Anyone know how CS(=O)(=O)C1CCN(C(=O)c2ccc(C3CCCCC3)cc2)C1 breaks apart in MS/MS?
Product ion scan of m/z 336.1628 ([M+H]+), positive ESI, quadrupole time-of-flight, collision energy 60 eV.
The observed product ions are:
strong (>30%): 91.0545 [C7H7+] 117.0701 [C9H9+] 187.1121 [C13H15O+]
medium (5-30%): 77.0388 [C6H5+] 79.0546 [C6H7+] 81.0700 [C6H9+] 105.0338 [C7H5O+] 105.0702 [C8H9+] 115.0543 [C9H7+] 129.0701 [C10H9+] 131.0861 [C10H11+] 159.1174 [C12H15+]
weak (<5%): 65.0385 67.0537 [C5H7+] 93.0701 103.0541 [C8H7+] 119.0841 [C9H11+] 134.0597 [C8H8NO+] 144.0938 [C11H12+]
